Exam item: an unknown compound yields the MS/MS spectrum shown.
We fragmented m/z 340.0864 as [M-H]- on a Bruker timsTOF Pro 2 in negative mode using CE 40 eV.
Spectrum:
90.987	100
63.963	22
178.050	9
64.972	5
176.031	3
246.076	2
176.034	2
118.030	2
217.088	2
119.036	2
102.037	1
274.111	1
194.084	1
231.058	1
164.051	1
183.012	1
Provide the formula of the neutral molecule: C15H19NO6S
Structural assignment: COC(=O)c1cc(CNC(=O)C2CCS(=O)(=O)C2)ccc1OC
Name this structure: methyl 5-{[(1,1-dioxo-1lambda6-thiolan-3-yl)formamido]methyl}-2-methoxybenzoate
